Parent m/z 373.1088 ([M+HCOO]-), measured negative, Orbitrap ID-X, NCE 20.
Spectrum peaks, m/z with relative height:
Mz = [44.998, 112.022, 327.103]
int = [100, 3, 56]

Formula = C15H16N6OS
Smiles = Cn1nc(-c2cnccn2)cc1CNC(=O)NCc1cccs1
